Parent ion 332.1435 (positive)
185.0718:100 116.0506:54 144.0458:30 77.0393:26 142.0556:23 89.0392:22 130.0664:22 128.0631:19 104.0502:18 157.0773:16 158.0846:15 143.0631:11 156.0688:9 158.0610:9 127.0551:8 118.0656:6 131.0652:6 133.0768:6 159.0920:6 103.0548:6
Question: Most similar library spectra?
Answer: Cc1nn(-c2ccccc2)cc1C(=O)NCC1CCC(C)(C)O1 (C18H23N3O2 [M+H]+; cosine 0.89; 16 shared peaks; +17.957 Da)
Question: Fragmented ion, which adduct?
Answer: [M+H]+
Question: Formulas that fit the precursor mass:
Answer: C10H21N9S2 (+0.3 ppm), C17H21N3O2S (+2.3 ppm), C13H21N3O7 (-5.2 ppm), C13H27ClFNO3S (-6.6 ppm), C14H23Cl2N5 (+9.6 ppm); 55 CHNOPSFCl formulas within 10 ppm
Question: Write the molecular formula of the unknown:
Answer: C17H21N3O2S
Question: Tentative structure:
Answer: n1c(C)c(C(=O)N2CC(C)S(=O)C(C)C2)cn1-c1ccccc1
Question: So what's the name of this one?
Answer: 2,6-dimethyl-4-(3-methyl-1-phenyl-1H-pyrazole-4-carbonyl)-1lambda4-thiomorpholin-1-one
Question: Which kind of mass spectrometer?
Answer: Bruker timsTOF Pro 2
Question: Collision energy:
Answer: 60 eV
Question: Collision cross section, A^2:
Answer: 180.5
